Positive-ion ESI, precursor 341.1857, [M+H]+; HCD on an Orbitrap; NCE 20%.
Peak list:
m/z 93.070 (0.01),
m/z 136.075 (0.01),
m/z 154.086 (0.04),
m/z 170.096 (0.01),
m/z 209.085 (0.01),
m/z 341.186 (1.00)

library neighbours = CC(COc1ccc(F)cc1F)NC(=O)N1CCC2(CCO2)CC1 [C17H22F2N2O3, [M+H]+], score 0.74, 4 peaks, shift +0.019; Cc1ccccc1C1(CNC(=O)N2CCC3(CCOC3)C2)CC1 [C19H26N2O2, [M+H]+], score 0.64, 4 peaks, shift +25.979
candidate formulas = C20H24N2O3 (-0.8 ppm), C17H28ClF3O (+1.0 ppm), C13H30ClN4O2P (-3.1 ppm); 19 CHNOPSFCl formulas within 5 ppm
formula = C20H24N2O3
